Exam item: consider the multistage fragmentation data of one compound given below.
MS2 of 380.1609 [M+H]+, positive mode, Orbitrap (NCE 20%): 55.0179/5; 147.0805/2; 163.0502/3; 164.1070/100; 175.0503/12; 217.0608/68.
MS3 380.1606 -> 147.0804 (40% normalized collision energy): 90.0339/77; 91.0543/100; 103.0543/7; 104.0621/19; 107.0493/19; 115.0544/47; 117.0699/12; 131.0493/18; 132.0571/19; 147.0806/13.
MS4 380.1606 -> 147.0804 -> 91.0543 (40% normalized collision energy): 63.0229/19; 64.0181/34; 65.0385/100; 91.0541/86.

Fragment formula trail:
C21H22N3O4+ -(C11H11N3O3)-> C10H11O+ -(C3H4O)-> C7H7+
formula	C21H21N3O4
smiles	COc1cccc(C2(NC(=O)CCn3c(=O)[nH]c(=O)c4ccccc43)CC2)c1
